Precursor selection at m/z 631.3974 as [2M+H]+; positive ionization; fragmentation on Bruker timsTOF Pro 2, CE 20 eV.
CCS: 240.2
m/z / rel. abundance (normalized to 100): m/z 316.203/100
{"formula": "C18H25N3O2", "rdbe": "8"}
